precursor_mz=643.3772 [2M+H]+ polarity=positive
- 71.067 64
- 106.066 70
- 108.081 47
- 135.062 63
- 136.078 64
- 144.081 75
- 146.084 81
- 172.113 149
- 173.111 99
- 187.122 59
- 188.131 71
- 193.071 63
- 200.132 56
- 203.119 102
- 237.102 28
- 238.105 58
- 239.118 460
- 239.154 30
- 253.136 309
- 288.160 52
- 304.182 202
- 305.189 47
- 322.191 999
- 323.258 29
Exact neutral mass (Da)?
321.1841
Molecular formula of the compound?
C20H23N3O
Fragment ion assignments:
322.191 C20H24N3O+, 304.182 C20H22N3+, 253.136 C16H17N2O+, 239.118 C15H15N2O+, 172.113 C12H14N+
Functional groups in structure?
amide, tertiary amine, benzene ring, pyridine, pyrrolidine
Please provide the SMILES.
CCc1ccnc(C(=O)N2CC3CCCN3Cc3ccccc32)c1
Which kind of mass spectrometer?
Bruker timsTOF Pro 2
Energy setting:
60 eV
CCS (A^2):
250.0
